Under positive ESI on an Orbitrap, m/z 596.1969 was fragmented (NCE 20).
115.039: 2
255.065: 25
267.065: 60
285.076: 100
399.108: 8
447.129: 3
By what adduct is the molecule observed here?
[M+NH4]+
Which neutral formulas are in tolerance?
C27H30O14 (-0.8 ppm), C17H27F4N8O8P (+0.9 ppm), C24H22N10O8 (+1.5 ppm); 404 CHNOPSFCl formulas within 5 ppm
Molecular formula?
C27H30O14
Chemical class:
Benzenoids > Anthracenes > Anthraquinones
Translate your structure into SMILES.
COc1c(CO)c(OC2OC(COC3OCC(O)C(O)C3O)C(O)C(O)C2O)cc2c1C(=O)c1ccccc1C2=O
Can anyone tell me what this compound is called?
damnacanthol-3-O-beta-primeveroside
